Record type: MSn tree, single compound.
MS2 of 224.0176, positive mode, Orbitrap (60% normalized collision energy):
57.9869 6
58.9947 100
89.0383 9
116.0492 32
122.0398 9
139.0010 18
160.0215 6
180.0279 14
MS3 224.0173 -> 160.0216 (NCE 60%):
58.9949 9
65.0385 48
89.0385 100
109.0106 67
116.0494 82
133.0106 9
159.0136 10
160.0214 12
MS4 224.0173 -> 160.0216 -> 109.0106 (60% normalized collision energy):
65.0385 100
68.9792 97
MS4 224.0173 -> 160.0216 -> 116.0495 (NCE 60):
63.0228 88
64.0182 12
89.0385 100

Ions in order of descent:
C10H7FNO2S+ -(CHFO2)-> C9H6NS+ -(C3HN)-> C6H5S+
C10H7FNO2S+ -(CHFO2)-> C9H6NS+ -(CS)-> C8H6N+
- What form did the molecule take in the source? [M+H]+
- What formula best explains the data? C10H6FNO2S
- Output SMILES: O=C(O)c1cnc(-c2ccccc2F)s1
